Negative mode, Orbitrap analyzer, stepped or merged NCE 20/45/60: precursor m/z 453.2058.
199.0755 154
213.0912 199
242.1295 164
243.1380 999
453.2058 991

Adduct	[M-H]-
Neutral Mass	454.2144
Candidate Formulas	C12H32F2N8O6S (-0.6 ppm), C30H30O4 (-2.9 ppm), C25H33F3O2S (-5.0 ppm); 86 CHNOPSFCl formulas within 5 ppm
Formula	C30H30O4
Class	Biphenyls and derivatives
Groups	carboxylic acid; ketone; benzene ring
Smiles	Cc1c(OCc2cccc(-c3ccc(C(=O)O)cc3)c2)cc2c(c1C)C(=O)C(C1CCCC1)C2
Name	Biphenylindanone A
